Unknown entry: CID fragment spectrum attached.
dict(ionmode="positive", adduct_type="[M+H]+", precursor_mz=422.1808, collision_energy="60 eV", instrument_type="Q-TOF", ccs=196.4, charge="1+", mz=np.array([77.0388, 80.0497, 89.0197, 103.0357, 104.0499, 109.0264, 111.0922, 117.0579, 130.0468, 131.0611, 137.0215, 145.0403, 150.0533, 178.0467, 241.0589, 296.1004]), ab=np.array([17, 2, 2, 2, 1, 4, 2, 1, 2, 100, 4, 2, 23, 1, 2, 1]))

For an [M+H]+ ion, the uncharged species has mass 422.1808 - 1.0073 = 421.1735 Da.
Taking C20H22F3N5O2 from the 135 candidates at 10 ppm (+2.3 ppm error, RDBE 11).
Fragment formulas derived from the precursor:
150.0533 C6H7F3N+, loss of C14H16N4O2
109.0264 C4H4F3+, loss of C16H19N5O2
77.0388 C6H5+, loss of C14H18F3N5O2; phenyl
It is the C20H22F3N5O2 compound drawn as CCN(CCC#N)C(=O)CN1CCC(c2nc(-c3ccccc3)no2)(C(F)(F)F)C1.
